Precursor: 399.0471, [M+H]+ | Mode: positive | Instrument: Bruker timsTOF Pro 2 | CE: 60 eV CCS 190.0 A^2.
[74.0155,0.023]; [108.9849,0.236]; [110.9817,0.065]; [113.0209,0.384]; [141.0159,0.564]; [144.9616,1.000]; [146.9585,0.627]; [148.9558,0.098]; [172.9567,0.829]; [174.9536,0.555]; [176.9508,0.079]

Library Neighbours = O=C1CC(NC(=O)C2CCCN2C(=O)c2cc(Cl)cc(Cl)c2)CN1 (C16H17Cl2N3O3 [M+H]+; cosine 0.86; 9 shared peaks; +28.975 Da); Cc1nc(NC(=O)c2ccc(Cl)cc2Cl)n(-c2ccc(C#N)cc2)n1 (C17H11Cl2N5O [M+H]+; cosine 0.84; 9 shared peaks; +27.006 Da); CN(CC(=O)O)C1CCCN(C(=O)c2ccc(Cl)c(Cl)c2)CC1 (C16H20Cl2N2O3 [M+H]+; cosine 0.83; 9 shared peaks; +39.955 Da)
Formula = C18H14Cl2F2N2O2
Rdbe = 11
Smiles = C1CN(C(=O)c2cccc(Cl)c2Cl)CCN1C(=O)c1cc(F)ccc1F
